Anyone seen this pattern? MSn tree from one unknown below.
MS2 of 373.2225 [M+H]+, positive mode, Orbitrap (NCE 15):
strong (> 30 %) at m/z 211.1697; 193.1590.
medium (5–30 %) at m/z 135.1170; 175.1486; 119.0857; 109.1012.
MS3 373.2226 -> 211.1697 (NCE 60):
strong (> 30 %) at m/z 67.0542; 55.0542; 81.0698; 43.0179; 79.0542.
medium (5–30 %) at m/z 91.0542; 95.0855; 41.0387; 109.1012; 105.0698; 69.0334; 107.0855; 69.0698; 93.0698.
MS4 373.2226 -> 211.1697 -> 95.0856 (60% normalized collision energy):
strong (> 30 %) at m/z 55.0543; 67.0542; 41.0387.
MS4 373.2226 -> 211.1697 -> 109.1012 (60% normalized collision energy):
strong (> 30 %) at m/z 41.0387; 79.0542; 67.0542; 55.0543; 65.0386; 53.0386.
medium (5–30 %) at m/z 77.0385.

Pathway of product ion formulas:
C19H33O7+ -(C6H10O5)-> C13H23O2+ -(C6H12O2)-> C7H11+
C19H33O7+ -(C6H10O5)-> C13H23O2+ -(C5H10O2)-> C8H13+
Question: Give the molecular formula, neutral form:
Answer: C19H32O7
Question: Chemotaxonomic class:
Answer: Fatty Acyls / Fatty acyl glycosides
Question: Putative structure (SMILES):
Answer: CC1=CC(=O)CC(C)(C)C1CCC(C)OC1OC(CO)C(O)C(O)C1O
Question: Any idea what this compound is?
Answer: 3,5,5-Trimethyl-4-[3-(beta-D-glucopyranosyloxy)butyl]-2-cyclohexene-1-one
Question: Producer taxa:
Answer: Epimedium sagittatum, Epimedium grandiflorum
